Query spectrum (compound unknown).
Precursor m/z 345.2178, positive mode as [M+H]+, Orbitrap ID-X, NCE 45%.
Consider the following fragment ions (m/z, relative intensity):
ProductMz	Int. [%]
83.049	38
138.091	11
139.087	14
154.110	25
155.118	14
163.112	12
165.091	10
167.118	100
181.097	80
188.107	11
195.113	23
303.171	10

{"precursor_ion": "C20H29N2O3+", "fragments": "195.113 C10H15N2O2+; 181.097 C9H13N2O2+; 167.118 C9H15N2O+; 163.112 C11H15O+; 155.118 C8H15N2O+; 154.110 C8H14N2O+; 139.087 C7H11N2O+; 83.049 C5H7O+", "formula": "C20H28N2O3", "groups": "amide; ketone; benzene ring", "smiles": "Cc1ccc(C(C)C)c(OCC(=O)NN=C2CC(=O)CC(C)(C)C2)c1"}
